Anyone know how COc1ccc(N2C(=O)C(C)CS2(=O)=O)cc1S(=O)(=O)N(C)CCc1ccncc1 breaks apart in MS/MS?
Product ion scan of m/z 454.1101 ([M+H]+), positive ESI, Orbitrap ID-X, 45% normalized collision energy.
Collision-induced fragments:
# Dominant, > 30 %
69.033 [C4H5O+], 106.065 [C7H8N+], 254.048 [C11H12NO4S+], 336.020
# Intermediate, 5–30 %
134.060, 148.039 [C8H6NO2+], 148.076 [C9H10NO+], 162.091 [C10H12NO+], 168.011 [C7H6NO2S+], 252.043, 270.043, 361.052 [C13H17N2O6S2+]
# Minor, ≤ 5 %
140.016 [C6H6NOS+], 190.086 [C11H12NO2+], 242.048 [C10H12NO4S+], 318.010 [C11H12NO6S2+]
